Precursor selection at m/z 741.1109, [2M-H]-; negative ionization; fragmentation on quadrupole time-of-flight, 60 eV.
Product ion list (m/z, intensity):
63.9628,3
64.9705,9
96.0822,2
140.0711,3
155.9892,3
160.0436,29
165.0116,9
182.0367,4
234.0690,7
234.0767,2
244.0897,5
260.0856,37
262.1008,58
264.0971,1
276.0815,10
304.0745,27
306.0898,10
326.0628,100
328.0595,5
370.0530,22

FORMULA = C16H18ClNO5S
SMILES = O=C(O)C1CCS(=O)(=O)C12CN(C(=O)CCc1ccccc1Cl)C2
